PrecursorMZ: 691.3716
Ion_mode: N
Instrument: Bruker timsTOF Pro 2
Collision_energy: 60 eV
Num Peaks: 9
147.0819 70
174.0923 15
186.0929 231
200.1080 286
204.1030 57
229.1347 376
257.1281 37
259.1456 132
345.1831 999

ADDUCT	[2M-H]-
FRAGMENTS	345.1831 C19H25N2O4-, 229.1347 C14H17N2O-, 200.1080 C13H14NO-
FORMULA	C19H26N2O4
RDBE	8
GROUPS	carboxylic acid, amide, tertiary amine, benzene ring, piperazine
SMILES	C1CN(C(=O)c2cccc3c2OCC3(C)C)CCN1C(C)CC(=O)O
